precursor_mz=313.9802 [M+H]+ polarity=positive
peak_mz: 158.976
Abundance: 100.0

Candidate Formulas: C11H2ClF6NO (0.0 ppm), C6H8ClF3NO6P (-0.2 ppm), C13H9Cl2NO2S (-0.6 ppm); 33 CHNOPSFCl formulas within 5 ppm
Formula: C13H9Cl2NO2S
Fragments: 158.976 C7H5Cl2+
Smiles: O=C(O)c1cccnc1SCc1ccc(Cl)cc1Cl
Name: 2-[(2,4-dichlorobenzyl)sulfanyl]nicotinic acid
Instrument: Orbitrap ID-X
Collision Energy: 30% (normalized)
